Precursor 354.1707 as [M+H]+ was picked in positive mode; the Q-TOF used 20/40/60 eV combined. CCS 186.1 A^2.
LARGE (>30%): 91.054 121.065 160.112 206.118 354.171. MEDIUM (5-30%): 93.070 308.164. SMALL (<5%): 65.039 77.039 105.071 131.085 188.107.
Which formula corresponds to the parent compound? C21H23NO4. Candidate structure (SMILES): COc1ccccc1CC(=O)N1CCC(C(=O)O)(c2ccccc2)CC1.
